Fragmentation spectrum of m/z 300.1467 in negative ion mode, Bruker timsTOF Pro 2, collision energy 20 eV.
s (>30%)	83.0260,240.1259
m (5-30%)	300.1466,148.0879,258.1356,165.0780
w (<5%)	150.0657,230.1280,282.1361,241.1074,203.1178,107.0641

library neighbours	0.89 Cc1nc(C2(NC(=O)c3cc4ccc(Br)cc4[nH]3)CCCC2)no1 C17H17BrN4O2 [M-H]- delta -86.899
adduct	[M-H]-
formula	C15H19N5O2
fragments	258.1356 C13H16N5O-, 240.1259 C13H14N5-, 150.0657 C7H8N3O-, 148.0879 C8H10N3-, 83.0260 C3H3N2O-
smiles	Cc1nc(C2(NC(=O)c3cc(C4CC4)[nH]n3)CCCC2)no1
